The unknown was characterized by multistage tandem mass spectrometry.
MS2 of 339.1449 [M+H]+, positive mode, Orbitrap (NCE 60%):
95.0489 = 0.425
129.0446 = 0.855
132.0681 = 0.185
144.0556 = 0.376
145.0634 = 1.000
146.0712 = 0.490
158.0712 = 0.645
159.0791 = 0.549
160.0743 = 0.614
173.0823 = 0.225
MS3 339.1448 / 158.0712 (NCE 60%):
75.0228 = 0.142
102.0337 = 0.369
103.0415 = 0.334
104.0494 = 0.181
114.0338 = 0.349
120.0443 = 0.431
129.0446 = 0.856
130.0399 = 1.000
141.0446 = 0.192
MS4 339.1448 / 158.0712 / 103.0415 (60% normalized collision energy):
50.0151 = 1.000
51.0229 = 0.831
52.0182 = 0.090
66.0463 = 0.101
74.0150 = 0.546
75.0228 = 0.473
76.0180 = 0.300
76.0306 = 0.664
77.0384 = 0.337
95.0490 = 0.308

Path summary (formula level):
C18H19N4O3+, minus C9H11NO3 gives C9H8N3+, minus C2H3N2 gives C7H5N+
Question: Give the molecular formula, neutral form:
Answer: C18H18N4O3
Question: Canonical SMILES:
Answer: NC1=NC(=NNC(=O)COc2ccccc2OCC)c2ccccc21
